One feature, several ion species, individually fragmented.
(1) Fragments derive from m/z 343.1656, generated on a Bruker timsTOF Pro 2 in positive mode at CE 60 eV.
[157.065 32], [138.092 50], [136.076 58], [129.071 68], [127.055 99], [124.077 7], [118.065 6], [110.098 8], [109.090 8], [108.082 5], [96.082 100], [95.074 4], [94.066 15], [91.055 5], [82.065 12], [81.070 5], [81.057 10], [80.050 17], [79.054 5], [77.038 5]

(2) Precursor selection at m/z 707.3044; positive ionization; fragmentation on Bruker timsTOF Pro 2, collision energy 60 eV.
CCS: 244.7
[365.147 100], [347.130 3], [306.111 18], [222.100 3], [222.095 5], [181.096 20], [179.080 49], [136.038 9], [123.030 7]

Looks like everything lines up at 342.1583 from 343.1656 as [M+H]+; 342.1576 from 707.3044 as [2M+Na]+ neutral.
1. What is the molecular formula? C19H22N2O4
2. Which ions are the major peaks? from the [2M+Na]+ precursor, 365.147 C19H22N2NaO4+; 306.111 C19H16NO3+; 181.096 C7H14N2NaO2+; 179.080 C7H12N2NaO2+; 136.038 C7H6NO2+
3. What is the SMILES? NC(=O)CC1(O)CCCN(C(=O)COc2cccc3ccccc23)C1
